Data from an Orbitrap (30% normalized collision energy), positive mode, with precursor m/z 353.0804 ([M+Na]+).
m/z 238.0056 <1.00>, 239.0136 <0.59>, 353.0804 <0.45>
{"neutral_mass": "330.0926", "candidate_formulas": "C9H17F2N4O5P (+2.2 ppm), C21H15ClN2 (-3.6 ppm), C18H18O4S (-4.2 ppm); 39 CHNOPSFCl formulas within 5 ppm", "formula": "C18H18O4S", "fragments": "239.0136 C12H8NaO2S+, 238.0056 C12H7NaO2S+", "smiles": "CCOC(=O)C(C)(C)Oc1cccc2c3ccccc3[s+]([O-])c12", "name": "ethyl 2-methyl-2-[(5-oxidodibenzo[b,d]thien-4-yl)oxy]propanoate"}
